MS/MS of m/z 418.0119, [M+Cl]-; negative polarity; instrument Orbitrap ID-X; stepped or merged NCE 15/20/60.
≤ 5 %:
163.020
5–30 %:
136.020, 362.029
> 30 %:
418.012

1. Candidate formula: C17H12F3NO4S
2. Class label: Organooxygen compounds / Ethers
3. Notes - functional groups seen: sulfone, alcohol, nitrile, benzene ring, aryl fluoride
4. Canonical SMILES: C1(O)c2c(S(C)(=O)=O)ccc(Oc3cc(F)cc(C#N)c3)c2CC1(F)F
